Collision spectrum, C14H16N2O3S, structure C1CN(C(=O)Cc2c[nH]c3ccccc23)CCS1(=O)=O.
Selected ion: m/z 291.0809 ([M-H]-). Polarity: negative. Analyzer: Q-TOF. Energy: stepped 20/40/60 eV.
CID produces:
+++ (30-100%):
173.0722, 199.0879, 291.0820
++ (5-30%):
63.9626, 78.9858, 90.9861, 128.0501, 130.0660
+ (0-5%):
265.0651
